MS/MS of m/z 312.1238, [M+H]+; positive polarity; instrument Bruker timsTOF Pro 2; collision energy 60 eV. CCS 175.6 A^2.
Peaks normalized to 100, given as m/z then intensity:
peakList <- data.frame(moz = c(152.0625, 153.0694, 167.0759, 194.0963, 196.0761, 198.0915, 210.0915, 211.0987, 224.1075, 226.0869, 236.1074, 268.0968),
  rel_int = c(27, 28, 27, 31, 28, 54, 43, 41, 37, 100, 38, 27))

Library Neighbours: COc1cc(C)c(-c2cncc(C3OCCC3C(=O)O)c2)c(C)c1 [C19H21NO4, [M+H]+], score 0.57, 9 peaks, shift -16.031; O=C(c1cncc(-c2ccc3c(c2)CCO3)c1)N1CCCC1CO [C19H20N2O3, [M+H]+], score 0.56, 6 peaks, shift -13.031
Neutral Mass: 311.1158
Formula: C18H17NO4
Smiles: c1ncc(-c2cccc3c2OCC3)cc1C1OCCC1C(=O)O
